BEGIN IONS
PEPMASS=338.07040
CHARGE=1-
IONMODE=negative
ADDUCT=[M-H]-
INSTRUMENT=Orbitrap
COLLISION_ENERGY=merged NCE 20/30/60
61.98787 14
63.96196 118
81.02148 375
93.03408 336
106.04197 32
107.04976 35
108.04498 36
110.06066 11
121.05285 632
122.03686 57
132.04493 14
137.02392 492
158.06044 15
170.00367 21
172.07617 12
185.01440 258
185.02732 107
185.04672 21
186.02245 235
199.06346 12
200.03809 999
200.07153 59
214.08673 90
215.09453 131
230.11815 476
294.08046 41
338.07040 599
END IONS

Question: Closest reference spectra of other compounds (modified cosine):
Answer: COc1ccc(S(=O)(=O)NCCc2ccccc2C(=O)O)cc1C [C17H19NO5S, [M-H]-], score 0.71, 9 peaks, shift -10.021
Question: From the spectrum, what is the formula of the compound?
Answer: C15H17NO6S
Question: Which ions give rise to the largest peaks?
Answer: 200.03809 C8H10NO3S-; 137.02392 C7H5O3-; 121.05285 C7H7NO-
Question: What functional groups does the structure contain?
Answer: carboxylic acid, methoxy, sulfonamide, benzene ring, furan
Question: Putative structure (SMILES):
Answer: COc1ccc(S(=O)(=O)NCc2cc(C(=O)O)c(C)o2)cc1C
